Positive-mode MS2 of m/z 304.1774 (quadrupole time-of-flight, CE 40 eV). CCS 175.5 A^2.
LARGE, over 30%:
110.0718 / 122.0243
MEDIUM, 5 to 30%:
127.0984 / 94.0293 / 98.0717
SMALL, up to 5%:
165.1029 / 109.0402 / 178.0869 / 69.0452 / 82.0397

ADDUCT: [M+H]+
FORMULA: C15H21N5O2
GROUPS: amide, pyridine
SMILES: CC(C)COc1ncccc1C(=O)NCCc1nncn1C
